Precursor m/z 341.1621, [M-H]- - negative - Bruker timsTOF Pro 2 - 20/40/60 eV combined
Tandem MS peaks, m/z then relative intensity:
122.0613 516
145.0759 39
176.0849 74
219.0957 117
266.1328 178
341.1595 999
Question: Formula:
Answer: C18H22N4O3
Question: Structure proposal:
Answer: Cc1ccc(O)c(NC(=O)C2CCC(=O)N(C)C2c2cnn(C)c2)c1
